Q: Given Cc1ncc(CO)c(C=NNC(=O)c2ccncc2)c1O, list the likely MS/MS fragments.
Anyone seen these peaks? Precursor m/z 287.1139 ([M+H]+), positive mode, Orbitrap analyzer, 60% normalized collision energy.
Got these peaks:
"m/z","Int.","ion"
"119.060","100","C7H7N2+"
"150.055","44","C8H8NO2+"
"94.065","38","C6H8N+"
"165.066","36","C8H9N2O2+"
"122.060","21","C7H8NO+"
"149.071","14","C8H9N2O+"
"147.055","12","C8H7N2O+"
"67.054","11",""
"106.065","8","C7H8N+"
"137.071","6","C7H9N2O+"
"92.049","6","C6H6N+"
"148.039","5","C8H6NO2+"
"148.063","4","C8H8N2O+"
"78.034","4","C5H4N+"
"65.039","4",""
"82.065","4","C5H8N+"
